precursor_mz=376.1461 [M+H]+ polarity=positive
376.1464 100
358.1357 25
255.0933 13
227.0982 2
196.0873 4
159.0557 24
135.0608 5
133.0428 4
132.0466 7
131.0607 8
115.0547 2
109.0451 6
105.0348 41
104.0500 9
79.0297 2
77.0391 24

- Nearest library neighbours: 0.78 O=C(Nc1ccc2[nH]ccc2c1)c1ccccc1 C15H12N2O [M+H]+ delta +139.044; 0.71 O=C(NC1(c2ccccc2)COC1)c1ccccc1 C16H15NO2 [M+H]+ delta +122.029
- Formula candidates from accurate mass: C12H27FN3O5PS (-1.3 ppm), C22H18FN3O2 (+1.4 ppm), C20H17F4N3 (+7.9 ppm), C10H24F2N7O2PS (-7.9 ppm); 101 CHNOPSFCl formulas within 10 ppm
- Composition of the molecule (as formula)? C22H18FN3O2
- Give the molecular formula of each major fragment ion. 358.1357 C22H17FN3O+, 255.0933 C15H12FN2O+, 159.0557 C9H7N2O+, 104.0500 C7H6N+, 77.0391 C6H5+
- Which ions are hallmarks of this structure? 109.0451 = fluorobenzyl, 77.0391 = phenyl
- Canonical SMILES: O=C(Nc1ccc(NC(=O)C2CC2c2ccc(F)cc2)cn1)c1ccccc1
- Instrument: Bruker timsTOF Pro 2
- Energy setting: 20/40/60 eV combined
- CCS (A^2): 204.0
